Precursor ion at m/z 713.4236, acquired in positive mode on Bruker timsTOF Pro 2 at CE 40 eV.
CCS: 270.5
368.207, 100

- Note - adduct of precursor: [2M+Na]+
- What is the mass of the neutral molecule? 345.2165
- Formula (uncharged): C18H27N5O2
- Ion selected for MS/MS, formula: C36H54N10NaO4+
- Hydrogen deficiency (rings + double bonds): 8
